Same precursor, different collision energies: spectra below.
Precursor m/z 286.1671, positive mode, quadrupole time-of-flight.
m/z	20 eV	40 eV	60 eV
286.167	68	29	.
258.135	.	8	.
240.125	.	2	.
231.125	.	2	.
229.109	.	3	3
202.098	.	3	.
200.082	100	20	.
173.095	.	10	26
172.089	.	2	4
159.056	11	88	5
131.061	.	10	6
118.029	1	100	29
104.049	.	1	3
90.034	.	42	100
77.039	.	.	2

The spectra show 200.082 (C11H10N3O+) as the strongest signal at low energy, with 90.034 (C6H4N+) taking its place at high energy.
{"adduct": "[M+H]+", "fragments": "200.082 C11H10N3O+; 159.056 C9H7N2O+; 131.061 C8H7N2+; 118.029 C7H4NO+; 90.034 C6H4N+", "formula": "C15H19N5O", "name": "(3R)-1-[4-(3,5-dimethyl-1H-1,2,4-triazol-1-yl)benzoyl]pyrrolidin-3-amine", "smiles": "Cc1nc(C)n(-c2ccc(C(=O)N3CCC(N)C3)cc2)n1"}
